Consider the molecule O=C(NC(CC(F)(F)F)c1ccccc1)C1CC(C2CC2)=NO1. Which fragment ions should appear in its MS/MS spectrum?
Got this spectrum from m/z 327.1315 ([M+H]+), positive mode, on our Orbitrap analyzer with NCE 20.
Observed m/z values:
Major | 155.0809 [C7H11N2O2+] / 173.0569 [C9H8F3+]
Moderate | 41.0384 [C3H5+] / 109.0443 / 137.0705 [C7H9N2O+] / 213.0884
Minor | 110.0596 [C6H8NO+] / 120.0442 [C7H6NO+] / 157.1334 / 171.1122 / 248.1206
